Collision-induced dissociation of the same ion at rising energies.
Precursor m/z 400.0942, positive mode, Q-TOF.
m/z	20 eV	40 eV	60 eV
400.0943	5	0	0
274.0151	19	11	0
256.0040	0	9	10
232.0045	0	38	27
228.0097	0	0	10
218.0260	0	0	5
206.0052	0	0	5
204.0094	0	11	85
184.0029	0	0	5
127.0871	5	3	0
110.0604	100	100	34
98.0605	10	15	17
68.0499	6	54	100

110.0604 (C6H8NO+) rules the low-energy spectrum, and 68.0499 (C4H6N+) rules the high-energy one.
Adduct	[M+H]+
Fragments	274.0151 C11H7F3NO2S+, 256.0040 C11H5F3NOS+, 232.0045 C9H5F3NOS+, 110.0604 C6H8NO+, 98.0605 C5H8NO+, 68.0499 C4H6N+
Formula	C17H16F3N3O3S
Smiles	Cc1noc(C)c1CNC(=O)CC1Sc2ccc(C(F)(F)F)cc2NC1=O
